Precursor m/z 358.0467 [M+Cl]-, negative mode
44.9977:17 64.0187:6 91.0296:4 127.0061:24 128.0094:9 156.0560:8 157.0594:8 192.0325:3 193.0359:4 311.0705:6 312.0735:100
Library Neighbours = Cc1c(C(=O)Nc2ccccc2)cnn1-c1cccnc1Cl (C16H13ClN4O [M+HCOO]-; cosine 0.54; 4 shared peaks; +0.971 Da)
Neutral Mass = 323.0769
Candidate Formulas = C16H12F3NO3 (+1.1 ppm), C9H18ClF3N3O2P (-1.3 ppm), C13H22ClNO2S2 (-2.3 ppm), C8H19FNO9P (-2.6 ppm); 38 CHNOPSFCl formulas within 5 ppm
Formula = C16H12F3NO3
Fragments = 127.0061 C8HNO-; 44.9977 CHO2-
Smiles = O=C(NCc1cccc(C(F)(F)F)c1)c1ccc2c(c1)OCO2
Instrument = Orbitrap ID-X
Collision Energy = NCE 15/20/60 merged
